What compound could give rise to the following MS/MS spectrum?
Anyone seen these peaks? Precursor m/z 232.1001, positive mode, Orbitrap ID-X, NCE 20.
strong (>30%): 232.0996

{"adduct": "[M]+", "formula": "C16H12N2", "groups": "benzene ring; indole", "smiles": "c1ccc2c(-c3c[nH]c4ccccc34)c[nH]c2c1", "name": "1H,1'H-3,3'-biindole", "reported_from": "Clonostachys rosea"}
